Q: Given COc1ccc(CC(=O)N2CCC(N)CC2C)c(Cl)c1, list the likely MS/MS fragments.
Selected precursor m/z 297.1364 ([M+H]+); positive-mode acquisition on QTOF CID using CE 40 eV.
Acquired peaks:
91.0548 3 C7H7+
98.0972 26 C6H12N+
155.0267 100 C8H8ClO+
